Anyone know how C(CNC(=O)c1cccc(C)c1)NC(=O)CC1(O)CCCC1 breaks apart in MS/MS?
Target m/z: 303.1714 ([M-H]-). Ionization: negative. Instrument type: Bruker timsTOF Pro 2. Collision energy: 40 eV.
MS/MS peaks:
mass: [177.103, 134.061, 91.055, 160.077, 219.112, 85.041]
abundance: [100.0, 12.4, 7.5, 3.4, 3.1, 2.4]
ann: ["C10H13N2O-", "C8H8NO-", "C7H7-", "C10H10NO-", "C12H15N2O2-", "C3H5N2O-"]
